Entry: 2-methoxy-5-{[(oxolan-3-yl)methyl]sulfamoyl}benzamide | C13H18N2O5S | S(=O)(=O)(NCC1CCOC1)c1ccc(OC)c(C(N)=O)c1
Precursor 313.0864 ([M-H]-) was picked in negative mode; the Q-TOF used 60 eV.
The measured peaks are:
 Product m/z    INTENSITY        label
     64.9704          184        HO2S-
     77.9654           45        NO2S-
     79.9840           47
     92.0268          289
    107.0372           57
    107.0493           37       C7H7O-
    108.0222          508
    120.0453           47      C7H6NO-
    135.0320          999
    141.0016           39     C6H5O2S-
    146.0256           38
    155.9868           50
    155.9910          203
    164.0406          189   C5H10NO3S-
    184.0084           81    C7H6NO3S-
